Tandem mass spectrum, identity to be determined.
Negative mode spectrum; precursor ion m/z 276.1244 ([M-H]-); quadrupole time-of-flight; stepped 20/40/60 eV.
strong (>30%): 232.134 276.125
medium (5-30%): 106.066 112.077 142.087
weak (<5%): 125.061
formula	C15H19NO4
name	4-methyl-3-[2-(oxan-4-yl)acetamido]benzoic acid
smiles	Cc1ccc(C(=O)O)cc1NC(=O)CC1CCOCC1
